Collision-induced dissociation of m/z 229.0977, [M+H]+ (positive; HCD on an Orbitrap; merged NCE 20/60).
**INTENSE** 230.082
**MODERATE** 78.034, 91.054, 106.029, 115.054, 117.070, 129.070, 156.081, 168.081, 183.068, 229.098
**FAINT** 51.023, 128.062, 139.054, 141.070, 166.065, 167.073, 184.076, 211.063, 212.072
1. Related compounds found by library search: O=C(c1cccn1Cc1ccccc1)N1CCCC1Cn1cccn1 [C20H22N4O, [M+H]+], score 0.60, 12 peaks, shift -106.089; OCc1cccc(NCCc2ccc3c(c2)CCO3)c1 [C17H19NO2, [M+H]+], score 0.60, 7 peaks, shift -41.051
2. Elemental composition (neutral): C13H12N2O2
3. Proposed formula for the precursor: C13H13N2O2+
4. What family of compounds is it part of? Organoheterocyclic compounds > Pyridines and derivatives > Pyridinecarboxylic acids and derivatives
5. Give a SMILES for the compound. NC(=O)c1c[nH]c(Cc2ccccc2)cc1=O
6. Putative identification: Aspernigrin A
7. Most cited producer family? Trichocomaceae
